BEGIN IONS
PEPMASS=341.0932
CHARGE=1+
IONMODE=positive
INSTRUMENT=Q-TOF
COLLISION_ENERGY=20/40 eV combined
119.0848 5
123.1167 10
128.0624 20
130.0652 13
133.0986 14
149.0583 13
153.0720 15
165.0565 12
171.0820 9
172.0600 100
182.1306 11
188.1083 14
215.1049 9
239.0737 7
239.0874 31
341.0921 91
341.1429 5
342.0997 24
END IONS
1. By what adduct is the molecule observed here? [M+Na]+
2. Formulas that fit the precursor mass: C14H12F2N6O (-0.3 ppm), C16H18N2O3S (+0.5 ppm), C12H20ClN4O2P (+8.6 ppm); 64 CHNOPSFCl formulas within 10 ppm
3. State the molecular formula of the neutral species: C16H18N2O3S
4. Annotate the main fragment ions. 172.0600 C8H9N2NaO+
5. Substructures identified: sulfonamide, benzene ring, pyridine
6. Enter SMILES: Cc1ccc(S(=O)(=O)N2CC(C)Oc3ncccc32)c(C)c1
